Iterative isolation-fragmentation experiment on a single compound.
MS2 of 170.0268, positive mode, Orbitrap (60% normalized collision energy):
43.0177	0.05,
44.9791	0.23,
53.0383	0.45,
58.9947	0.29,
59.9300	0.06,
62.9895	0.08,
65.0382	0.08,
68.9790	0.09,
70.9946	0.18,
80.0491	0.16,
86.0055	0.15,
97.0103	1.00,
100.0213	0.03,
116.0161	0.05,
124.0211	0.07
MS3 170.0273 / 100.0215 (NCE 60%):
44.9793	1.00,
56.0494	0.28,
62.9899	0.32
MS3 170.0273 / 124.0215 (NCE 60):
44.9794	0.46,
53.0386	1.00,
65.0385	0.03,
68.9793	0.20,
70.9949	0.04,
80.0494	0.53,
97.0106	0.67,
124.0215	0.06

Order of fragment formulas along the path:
C7H8NO2S+, minus C3H2O2 gives C4H6NS+
C7H8NO2S+, minus CH2O2 gives C6H6NS+
- Precursor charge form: [M+H]+
- State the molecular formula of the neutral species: C7H7NO2S
- SMILES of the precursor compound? O=C(O)c1scnc1C1CC1
